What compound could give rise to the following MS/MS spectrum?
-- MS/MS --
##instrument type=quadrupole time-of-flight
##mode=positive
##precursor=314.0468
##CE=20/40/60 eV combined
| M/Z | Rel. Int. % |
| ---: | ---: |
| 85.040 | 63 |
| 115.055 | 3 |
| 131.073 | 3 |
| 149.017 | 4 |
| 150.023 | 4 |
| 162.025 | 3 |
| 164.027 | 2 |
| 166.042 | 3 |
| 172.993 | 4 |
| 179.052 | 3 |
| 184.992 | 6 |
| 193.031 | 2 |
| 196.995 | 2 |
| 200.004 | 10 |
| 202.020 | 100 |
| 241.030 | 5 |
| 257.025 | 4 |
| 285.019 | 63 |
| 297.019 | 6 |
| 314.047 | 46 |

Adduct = [M+H]+
Formula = C13H13Cl2N3O2
Smiles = C(=O)(C1CNC(=O)N1)N1CCc2c(ccc(Cl)c2Cl)C1
